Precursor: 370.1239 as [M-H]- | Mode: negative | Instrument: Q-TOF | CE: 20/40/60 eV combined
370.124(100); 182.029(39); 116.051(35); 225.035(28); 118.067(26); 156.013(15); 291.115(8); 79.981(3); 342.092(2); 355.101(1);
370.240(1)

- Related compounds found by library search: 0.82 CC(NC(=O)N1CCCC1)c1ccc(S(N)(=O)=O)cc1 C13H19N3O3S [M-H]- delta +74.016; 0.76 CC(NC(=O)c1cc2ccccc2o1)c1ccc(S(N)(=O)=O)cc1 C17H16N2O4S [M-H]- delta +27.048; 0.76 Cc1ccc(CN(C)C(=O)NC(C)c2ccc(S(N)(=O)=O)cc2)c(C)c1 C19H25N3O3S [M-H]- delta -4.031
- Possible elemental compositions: C11H23ClFN7O2S (+1.4 ppm), C14H16F3N7O2 (-1.6 ppm), C19H21N3O3S (+2.2 ppm), C11H26ClN7OS2 (-4.6 ppm); 96 CHNOPSFCl formulas within 10 ppm
- Top-ranked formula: C19H21N3O3S
- Number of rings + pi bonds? 11
- Identify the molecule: 1-ethyl-N-[1-(4-sulfamoylphenyl)ethyl]-1H-indole-2-carboxamide
- Which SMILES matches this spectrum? CCn1c(C(=O)NC(C)c2ccc(S(N)(=O)=O)cc2)cc2ccccc21
